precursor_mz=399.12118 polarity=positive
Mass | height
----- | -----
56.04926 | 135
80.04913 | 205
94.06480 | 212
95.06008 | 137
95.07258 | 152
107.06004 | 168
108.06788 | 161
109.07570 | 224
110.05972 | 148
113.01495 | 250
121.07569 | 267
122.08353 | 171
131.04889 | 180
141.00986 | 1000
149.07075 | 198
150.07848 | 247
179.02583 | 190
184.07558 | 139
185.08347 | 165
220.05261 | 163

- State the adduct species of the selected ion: [M+H]+
- Determine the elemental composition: C20H19ClN4O3
- Fragment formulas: 141.00986 C7H6ClO+, 113.01495 C6H6Cl+, 80.04913 C5H6N+
- Compute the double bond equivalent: 13
- Top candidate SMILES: O=C(COc1ccc(Cl)cc1)N1CC(n2cc(COc3ccccc3)nn2)C1
- MS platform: Orbitrap ID-X
- CE: NCE 30%
